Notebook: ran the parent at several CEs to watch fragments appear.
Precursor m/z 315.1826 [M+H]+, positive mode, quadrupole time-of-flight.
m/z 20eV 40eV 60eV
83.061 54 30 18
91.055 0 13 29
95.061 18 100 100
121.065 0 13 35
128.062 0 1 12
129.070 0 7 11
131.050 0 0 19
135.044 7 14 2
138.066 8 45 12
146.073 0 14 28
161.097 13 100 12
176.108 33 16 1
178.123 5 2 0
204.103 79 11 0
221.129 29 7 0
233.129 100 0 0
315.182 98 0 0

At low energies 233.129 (C13H17N2O2+) dominates the spectrum; 95.061 (C5H7N2+) does so at high energies.
Top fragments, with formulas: 233.129 C13H17N2O2+, 221.129 C12H17N2O2+, 204.103 C12H14NO2+, 176.108 C11H14NO+, 161.097 C11H13O+, 138.066 C6H8N3O+, 131.050 C9H7O+, 129.070 C10H9+. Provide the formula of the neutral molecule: C17H22N4O2. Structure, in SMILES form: COc1ccc(C2CCN(C(=O)NCc3c[nH]nc3C)C2)cc1.
